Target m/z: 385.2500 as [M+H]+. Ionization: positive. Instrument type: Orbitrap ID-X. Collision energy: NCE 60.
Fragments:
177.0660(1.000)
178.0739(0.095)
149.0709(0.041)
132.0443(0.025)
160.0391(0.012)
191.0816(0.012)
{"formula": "C23H32N2O3", "precursor_ion": "C23H33N2O3+", "fragments": "178.0739 C9H10N2O2+; 177.0660 C9H9N2O2+; 149.0709 C8H9N2O+", "class": "Isoindoles", "groups": "phenol; alcohol; benzene ring", "smiles": "CC1CCC2C(C)(C)C(O)CCC2(C)C12Cc1c(O)cc3c(c1O2)C(N)=NC3"}
